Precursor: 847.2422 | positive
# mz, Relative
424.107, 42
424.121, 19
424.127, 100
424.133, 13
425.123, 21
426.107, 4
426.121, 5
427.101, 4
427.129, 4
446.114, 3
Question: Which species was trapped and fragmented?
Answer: [2M+H]+
Question: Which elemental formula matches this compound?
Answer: C21H21N5OS2
Question: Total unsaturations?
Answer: 14
Question: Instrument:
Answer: Bruker timsTOF Pro 2
Question: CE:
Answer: 20 eV
